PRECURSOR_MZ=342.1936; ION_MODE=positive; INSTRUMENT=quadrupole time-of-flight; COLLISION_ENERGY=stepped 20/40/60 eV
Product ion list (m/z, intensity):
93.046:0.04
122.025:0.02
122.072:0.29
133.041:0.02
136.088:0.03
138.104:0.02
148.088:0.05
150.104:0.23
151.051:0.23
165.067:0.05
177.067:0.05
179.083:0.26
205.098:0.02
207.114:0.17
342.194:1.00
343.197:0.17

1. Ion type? [M+H]+
2. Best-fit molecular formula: C18H23N5O2
3. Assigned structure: CCOC(=O)c1ccc(N2CCCN(c3nccc(C)n3)CC2)nc1
